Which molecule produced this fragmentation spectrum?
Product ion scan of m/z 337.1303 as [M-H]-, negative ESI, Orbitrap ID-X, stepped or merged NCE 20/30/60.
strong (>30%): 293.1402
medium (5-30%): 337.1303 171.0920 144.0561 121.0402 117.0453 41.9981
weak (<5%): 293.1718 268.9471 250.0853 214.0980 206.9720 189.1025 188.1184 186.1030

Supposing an [M-H]- ion, M works out to 337.1303 + 1.0073 = 338.1376 Da.
Of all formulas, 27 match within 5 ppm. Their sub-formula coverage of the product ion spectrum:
C18H18N4O3 -0.9 ppm, 98%
C9H20FN8O3P -1.3 ppm, 93%
C10H20ClFN8O2 -1.8 ppm, 89%
C15H19FN4O4 -4.3 ppm, 97%
Coverage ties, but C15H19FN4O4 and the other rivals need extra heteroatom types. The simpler C18H18N4O3 is right (-0.9 ppm; RDBE 12).
Interpreting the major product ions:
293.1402 C17H17N4O-, loss of carbon dioxide (CO2)
189.1025 C11H13N2O-, loss of C7H4N2O2
171.0920 C11H11N2-, loss of C7H6N2O3
144.0561 C8H6N3-, loss of C10H11NO3
121.0402 C6H5N2O-, loss of C12H12N2O2
117.0453 C7H5N2-, loss of C11H12N2O3
41.9981 CNO-, loss of C17H17N3O2; cyanate
Record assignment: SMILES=CC(C)C(NC(=O)c1ccc(C(=O)O)cn1)c1nc2ccccc2[nH]1; formula=C18H18N4O3
Record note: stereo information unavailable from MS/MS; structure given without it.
